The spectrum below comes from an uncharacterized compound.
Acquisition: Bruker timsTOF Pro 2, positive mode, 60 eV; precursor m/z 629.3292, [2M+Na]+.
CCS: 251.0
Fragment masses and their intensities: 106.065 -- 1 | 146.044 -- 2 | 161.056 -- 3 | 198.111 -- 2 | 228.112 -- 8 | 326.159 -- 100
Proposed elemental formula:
C15H21N5O2
Best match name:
1,4-dimethyl-N-[(1S,2R)-2-[(1-methyl-1H-pyrazol-4-yl)oxy]cyclopentyl]-1H-pyrazole-3-carboxamide
Structure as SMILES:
Cc1cn(C)nc1C(=O)NC1CCCC1Oc1cnn(C)c1
